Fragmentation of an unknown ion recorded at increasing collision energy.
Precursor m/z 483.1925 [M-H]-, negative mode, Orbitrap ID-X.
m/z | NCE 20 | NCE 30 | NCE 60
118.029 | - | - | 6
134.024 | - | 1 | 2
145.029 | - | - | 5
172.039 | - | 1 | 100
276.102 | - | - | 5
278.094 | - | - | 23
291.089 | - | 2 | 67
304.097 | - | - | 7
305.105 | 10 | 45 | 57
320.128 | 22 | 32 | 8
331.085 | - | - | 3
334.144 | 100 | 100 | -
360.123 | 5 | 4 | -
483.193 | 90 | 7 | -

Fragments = 334.144 C21H20NO3-; 320.128 C20H18NO3-; 305.105 C19H15NO3-; 291.089 C18H13NO3-
Formula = C29H28N2O5
Smiles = CCOc1ccc2c(c1)c(=O)c(C(=O)c1ccc(CC)cc1)cn2CC(=O)Nc1ccccc1OC
